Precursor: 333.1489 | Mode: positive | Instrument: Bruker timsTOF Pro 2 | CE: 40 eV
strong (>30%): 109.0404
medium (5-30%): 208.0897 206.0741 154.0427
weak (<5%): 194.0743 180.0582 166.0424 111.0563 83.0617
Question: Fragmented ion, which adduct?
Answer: [M+H]+
Question: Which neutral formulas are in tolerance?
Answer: C17H21ClN4O (+3.7 ppm), C13H27Cl2FN2O2 (-5.2 ppm), C9H25ClN6O3S (+5.7 ppm), C13H23F3O6 (-9.2 ppm); 58 CHNOPSFCl formulas within 10 ppm
Question: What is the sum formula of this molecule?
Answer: C17H21ClN4O
Question: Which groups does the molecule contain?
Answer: amide, aniline nitrogen, benzene ring, pyrrolidine, pyrazole, aryl chloride
Question: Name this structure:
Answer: N-{[1-(5-chloro-2-methylphenyl)pyrrolidin-3-yl]methyl}-1-methyl-1H-pyrazole-5-carboxamide
Question: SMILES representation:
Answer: Cc1ccc(Cl)cc1N1CCC(CNC(=O)c2ccnn2C)C1
